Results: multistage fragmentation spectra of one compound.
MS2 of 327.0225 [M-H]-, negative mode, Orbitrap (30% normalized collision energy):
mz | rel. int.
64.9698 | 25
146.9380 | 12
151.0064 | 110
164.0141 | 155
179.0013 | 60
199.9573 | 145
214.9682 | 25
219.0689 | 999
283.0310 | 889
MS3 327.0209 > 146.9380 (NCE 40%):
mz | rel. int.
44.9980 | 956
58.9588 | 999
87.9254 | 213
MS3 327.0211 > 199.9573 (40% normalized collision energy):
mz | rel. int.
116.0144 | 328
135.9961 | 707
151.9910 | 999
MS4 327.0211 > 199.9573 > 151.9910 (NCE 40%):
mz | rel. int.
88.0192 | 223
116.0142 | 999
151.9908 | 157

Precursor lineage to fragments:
C13H12ClN2O4S- -(C6H9NO2)-> C7H3ClNO2S- -(OS)-> C7H3ClNO-
Formula: C13H13ClN2O4S
Smiles: CC1CN(S(=O)(=O)c2ccc(C#N)c(Cl)c2)CC1C(=O)O
